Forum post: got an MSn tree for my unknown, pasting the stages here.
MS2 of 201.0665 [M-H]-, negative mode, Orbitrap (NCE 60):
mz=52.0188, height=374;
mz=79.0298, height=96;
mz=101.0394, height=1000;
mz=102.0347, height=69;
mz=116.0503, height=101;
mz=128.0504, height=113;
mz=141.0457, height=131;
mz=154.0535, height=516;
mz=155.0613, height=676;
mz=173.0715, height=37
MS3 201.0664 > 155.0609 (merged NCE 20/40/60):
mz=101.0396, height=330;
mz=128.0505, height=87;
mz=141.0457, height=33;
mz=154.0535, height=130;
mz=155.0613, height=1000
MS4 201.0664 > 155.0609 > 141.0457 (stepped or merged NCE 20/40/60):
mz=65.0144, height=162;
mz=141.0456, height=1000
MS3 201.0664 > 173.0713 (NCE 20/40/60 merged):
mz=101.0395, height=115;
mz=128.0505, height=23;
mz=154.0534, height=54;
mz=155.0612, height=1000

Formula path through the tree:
C11H9N2O2- -(CH2O2)-> C10H7N2- -(CH2)-> C9H5N2-
C11H9N2O2- -(CO)-> C10H9N2O-
Question: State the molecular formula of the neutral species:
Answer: C11H10N2O2
Question: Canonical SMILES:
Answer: c1cccc(-c2ccn(CC(=O)O)n2)c1
